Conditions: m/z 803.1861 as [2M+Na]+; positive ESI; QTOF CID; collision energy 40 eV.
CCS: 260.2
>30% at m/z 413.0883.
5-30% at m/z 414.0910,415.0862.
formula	C19H19ClN2O5
rdbe	11
